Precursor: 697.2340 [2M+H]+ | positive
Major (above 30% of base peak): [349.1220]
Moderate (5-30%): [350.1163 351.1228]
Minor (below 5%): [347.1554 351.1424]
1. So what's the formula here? C17H20N2O4S
2. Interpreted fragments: 349.1220 C17H21N2O4S+
3. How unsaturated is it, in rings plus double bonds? 9
4. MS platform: Bruker timsTOF Pro 2
5. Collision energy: 20 eV
6. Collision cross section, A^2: 249.2
